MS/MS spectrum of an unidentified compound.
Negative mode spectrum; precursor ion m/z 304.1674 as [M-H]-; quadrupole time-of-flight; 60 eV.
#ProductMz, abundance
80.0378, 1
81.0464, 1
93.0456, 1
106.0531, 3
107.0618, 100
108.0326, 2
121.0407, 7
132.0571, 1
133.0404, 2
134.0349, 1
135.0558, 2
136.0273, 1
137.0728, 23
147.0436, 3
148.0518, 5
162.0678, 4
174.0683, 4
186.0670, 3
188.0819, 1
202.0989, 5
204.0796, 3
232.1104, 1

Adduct [M-H]- -> M = 304.1674 + 1.0073 = 305.1747 Da
15 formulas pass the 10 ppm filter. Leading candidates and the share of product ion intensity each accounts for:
C16H23N3O3 +2.4 ppm, 100%
C14H28NO4P -3.0 ppm, 93%
C15H28ClNO3 -3.6 ppm, 89%
C10H24N7O2P +5.8 ppm, 89%
C9H20FN9O2 +7.5 ppm, 92%
m/z 135.0558 unexplained by C14H28NO4P; explained by C16H23N3O3 as C7H7N2O-.
The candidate C16H23N3O3 wins on explained fragment intensity; error +2.4 ppm, RDBE 7.
Fragment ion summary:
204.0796 C10H10N3O2-, loss of C6H12O
202.0989 C11H12N3O-, loss of C5H10O2
186.0670 C10H8N3O-, loss of C6H14O2
174.0683 C9H8N3O-, loss of C7H14O2
162.0678 C8H8N3O-, loss of C8H14O2
148.0518 C7H6N3O-, loss of C9H16O2
137.0728 C7H9N2O-, loss of C9H13NO2
121.0407 C6H5N2O-, loss of C10H17NO2
107.0618 C6H7N2-, loss of C10H15NO3
Structural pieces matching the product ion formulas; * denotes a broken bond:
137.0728 *c1c[nH]nc1C1CCOC1
Identified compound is N-{7,7-dimethyl-2-oxabicyclo[3.2.0]heptan-6-yl}-3-(oxolan-3-yl)-1H-pyrazole-4-carboxamide; C16H23N3O3; CC1(C)C(NC(=O)c2c[nH]nc2C2CCOC2)C2CCOC21
